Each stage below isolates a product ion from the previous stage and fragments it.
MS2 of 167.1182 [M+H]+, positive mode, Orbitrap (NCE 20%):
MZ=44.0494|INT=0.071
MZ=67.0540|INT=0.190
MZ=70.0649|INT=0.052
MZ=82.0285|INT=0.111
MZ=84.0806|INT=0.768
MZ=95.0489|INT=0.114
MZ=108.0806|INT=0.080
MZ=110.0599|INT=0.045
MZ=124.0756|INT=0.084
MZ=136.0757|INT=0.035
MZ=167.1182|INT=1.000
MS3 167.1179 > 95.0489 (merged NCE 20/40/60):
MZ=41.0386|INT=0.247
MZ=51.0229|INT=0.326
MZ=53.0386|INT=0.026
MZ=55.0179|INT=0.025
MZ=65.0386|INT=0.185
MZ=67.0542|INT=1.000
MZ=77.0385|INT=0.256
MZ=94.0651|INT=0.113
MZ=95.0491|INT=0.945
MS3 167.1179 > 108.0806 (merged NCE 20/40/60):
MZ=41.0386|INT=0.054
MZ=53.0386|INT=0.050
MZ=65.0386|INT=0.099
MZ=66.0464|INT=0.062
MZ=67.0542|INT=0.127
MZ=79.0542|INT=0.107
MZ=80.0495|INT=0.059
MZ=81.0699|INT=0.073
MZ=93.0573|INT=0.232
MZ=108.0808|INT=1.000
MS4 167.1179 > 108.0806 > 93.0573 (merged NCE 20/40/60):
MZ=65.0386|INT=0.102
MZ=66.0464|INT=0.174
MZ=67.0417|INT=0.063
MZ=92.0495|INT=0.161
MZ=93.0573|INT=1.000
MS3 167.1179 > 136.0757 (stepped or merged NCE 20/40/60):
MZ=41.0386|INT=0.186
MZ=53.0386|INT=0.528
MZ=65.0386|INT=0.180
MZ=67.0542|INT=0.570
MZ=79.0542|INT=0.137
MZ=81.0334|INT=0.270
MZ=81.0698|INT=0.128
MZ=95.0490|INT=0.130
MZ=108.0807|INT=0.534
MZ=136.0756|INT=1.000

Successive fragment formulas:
C9H15N2O+ -(C3H8N2)-> C6H7O+
C9H15N2O+ -(C2H5NO)-> C7H10N+ -(CH3)-> C6H7N+
C9H15N2O+ -(CH5N)-> C8H10NO+
Elemental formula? C9H14N2O. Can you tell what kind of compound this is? Organic nitrogen compounds > Organonitrogen compounds > Amines. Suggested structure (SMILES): Cc1cc(C2CCCN2C)on1.
